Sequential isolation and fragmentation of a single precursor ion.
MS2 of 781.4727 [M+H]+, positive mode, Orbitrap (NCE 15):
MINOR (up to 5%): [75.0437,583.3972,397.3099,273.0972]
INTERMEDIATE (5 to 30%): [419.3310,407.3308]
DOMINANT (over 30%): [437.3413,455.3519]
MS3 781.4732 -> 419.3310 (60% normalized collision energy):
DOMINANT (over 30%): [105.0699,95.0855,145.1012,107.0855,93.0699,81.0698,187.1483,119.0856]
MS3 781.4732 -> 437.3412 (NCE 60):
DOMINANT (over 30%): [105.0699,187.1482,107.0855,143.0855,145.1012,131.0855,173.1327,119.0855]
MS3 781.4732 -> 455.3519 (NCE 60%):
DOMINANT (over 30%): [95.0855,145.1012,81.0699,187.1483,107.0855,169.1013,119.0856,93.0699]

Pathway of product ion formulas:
C42H69O13+ -(C12H26O12)-> C30H43O+
C42H69O13+ -(C12H24O11)-> C30H45O2+
C42H69O13+ -(C12H22O10)-> C30H47O3+
1. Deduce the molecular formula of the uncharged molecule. C42H68O13
2. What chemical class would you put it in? Prenol lipids
3. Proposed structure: CC1OC(OC2CCC3(C)C(CCC4(C)C3C=CC3=C5CC(C)(C)CCC5(CO)C(O)CC34C)C2(C)CO)C(O)C(OC2OC(CO)C(O)C(O)C2O)C1O
4. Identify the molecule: saikosaponin B
